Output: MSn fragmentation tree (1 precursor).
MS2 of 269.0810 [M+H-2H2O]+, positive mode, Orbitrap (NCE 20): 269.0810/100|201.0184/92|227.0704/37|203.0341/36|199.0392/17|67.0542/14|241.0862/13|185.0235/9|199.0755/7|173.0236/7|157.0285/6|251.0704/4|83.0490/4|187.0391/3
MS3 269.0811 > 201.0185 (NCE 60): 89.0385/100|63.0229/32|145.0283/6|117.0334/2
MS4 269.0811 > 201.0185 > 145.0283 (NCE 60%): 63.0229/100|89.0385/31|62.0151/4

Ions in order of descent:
C16H13O4+ -(C5H8)-> C11H5O4+ -(C2O2)-> C9H5O2+
Q: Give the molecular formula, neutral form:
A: C16H16O6
Q: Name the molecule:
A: Heraclenol
Q: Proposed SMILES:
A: c12ccoc1c(OCC(O)C(C)(C)O)c1oc(=O)ccc1c2
Q: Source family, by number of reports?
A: Rutaceae
